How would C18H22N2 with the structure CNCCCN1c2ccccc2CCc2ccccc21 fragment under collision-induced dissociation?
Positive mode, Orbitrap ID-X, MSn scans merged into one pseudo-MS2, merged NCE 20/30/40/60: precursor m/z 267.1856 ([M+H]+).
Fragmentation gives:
strong (>30%): 44.0492 [C2H6N+] 72.0804 [C4H10N+]
medium (5-30%): 192.0807 [C14H10N+] 193.0885 [C14H11N+] 208.1120 [C15H14N+] 236.1432 [C17H18N+] 267.1856 [C18H23N2+]
weak (<5%): 191.0729 [C14H9N+]
